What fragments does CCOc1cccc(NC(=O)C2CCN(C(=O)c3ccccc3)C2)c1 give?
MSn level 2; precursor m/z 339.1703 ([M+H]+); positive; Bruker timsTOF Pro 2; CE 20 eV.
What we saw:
m/z	rel_int	annotation
105.0341	1.00	C7H5O+
339.1713	1.00	C20H23N2O3+
202.0869	0.74	C12H12NO2+
217.1344	0.38	C13H17N2O+
321.1613	0.05	C20H21N2O2+
77.0388	0.04	C6H5+
